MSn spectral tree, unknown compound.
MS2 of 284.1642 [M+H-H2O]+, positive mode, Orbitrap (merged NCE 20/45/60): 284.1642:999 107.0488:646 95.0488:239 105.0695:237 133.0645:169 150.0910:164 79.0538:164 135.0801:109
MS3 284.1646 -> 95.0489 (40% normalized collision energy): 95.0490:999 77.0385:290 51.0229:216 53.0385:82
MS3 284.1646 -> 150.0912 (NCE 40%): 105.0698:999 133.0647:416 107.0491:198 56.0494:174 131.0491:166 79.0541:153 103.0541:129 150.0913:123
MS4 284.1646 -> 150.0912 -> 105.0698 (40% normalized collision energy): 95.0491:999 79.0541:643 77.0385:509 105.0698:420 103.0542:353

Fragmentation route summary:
C18H22NO2+ -(C12H15NO)-> C6H7O+
C18H22NO2+ -(C9H10O)-> C9H12NO+ -(CH3NO)-> C8H9+
{"formula": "C18H23NO3", "class": "Benzenoids > Benzene and substituted derivatives > Phenylpropanes", "smiles": "CC(COc1ccccc1)NC(C)C(O)c1ccc(O)cc1", "name": "isoxsuprine"}
